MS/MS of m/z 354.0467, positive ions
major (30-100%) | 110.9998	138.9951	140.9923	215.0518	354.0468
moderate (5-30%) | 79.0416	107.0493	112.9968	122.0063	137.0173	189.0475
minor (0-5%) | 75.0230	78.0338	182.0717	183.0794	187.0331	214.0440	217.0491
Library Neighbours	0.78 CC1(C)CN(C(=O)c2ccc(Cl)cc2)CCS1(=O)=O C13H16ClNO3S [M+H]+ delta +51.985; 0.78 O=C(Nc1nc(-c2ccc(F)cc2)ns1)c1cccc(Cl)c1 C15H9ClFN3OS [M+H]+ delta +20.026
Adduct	[M+H]+
Candidate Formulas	C15H7N5O6 (-0.6 ppm), C18H12ClN3OS (+1.3 ppm), C9H13Cl2N7O4 (-3.4 ppm), C14H12ClN3O6 (-5.8 ppm), C10H19Cl2FNO5P (+9.2 ppm); 123 CHNOPSFCl formulas within 10 ppm
Formula	C18H12ClN3OS
Smiles	O=C(Nc1c(-c2cccs2)nc2ccccn12)c1ccc(Cl)cc1
Instrument	Bruker timsTOF Pro 2
Collision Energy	stepped 20/40/60 eV
Ccs	182.7
